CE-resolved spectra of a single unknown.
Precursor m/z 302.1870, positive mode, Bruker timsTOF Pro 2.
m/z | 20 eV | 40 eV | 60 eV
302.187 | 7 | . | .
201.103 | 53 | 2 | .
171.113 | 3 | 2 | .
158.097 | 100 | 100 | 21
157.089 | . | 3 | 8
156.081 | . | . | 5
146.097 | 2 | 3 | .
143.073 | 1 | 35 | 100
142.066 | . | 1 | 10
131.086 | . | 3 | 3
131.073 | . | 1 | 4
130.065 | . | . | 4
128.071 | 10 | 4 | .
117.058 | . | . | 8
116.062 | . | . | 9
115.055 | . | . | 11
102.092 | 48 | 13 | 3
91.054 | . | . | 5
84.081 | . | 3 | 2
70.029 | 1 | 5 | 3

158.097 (C11H12N+) is most intense at low collision energy but is overtaken by 143.073 (C10H9N+) at high collision energy.
1. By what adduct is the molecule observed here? [M+H]+
2. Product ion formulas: 201.103 C12H13N2O+; 158.097 C11H12N+; 143.073 C10H9N+; 142.066 C10H8N+; 128.071 C6H10NO2+; 115.055 C9H7+; 102.092 C5H12NO+
3. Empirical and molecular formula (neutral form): C17H23N3O2
4. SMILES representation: C1(C)CN(C(=O)NCCc2c[nH]c3cccc(C)c23)CCO1
